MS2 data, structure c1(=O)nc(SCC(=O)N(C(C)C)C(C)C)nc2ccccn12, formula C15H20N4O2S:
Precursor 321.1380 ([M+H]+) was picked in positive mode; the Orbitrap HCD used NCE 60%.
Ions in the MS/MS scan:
M/Z	Relative (%)
220.0174	10
206.0266	4
192.0223	94
178.0068	6
164.0452	6
152.0273	3
146.0345	13
132.0553	43
121.0392	8
120.0552	15
102.1273	7
96.0440	28
85.9691	16
58.0648	8
56.0128	100
